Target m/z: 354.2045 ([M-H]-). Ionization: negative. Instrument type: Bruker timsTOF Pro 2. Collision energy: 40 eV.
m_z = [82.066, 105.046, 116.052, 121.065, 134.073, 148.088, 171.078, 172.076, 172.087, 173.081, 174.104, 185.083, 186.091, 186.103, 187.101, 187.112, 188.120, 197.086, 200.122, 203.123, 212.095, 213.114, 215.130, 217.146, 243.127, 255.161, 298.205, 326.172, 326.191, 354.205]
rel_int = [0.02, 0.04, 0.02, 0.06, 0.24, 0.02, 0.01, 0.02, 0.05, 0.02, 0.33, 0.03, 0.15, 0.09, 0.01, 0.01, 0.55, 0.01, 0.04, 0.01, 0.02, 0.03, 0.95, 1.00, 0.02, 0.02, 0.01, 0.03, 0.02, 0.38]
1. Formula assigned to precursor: C18H24N7O-
2. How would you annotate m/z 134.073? C7H8N3-
3. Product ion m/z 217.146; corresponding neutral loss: C6H7N3O
4. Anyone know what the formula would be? C18H25N7O
5. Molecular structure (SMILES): CCn1nnc(C)c1C(=O)N1CC(c2nc(C3CC3)n[nH]2)C(C2CC2)C1
